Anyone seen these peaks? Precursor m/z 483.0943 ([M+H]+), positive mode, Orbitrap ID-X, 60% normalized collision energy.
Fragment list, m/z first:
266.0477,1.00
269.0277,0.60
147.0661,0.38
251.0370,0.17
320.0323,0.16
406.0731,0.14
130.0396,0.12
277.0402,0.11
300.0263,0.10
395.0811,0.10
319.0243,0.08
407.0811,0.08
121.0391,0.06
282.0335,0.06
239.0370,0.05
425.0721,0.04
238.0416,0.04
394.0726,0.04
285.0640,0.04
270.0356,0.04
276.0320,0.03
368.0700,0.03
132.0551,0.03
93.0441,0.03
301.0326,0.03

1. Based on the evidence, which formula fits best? C23H14ClF3N6O
2. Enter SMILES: [O-][n+]1cccc(-c2nc3c(Cl)cccc3cc2C(Nc2ncnc3cccnc23)C(F)(F)F)c1
3. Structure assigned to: Seletalisib
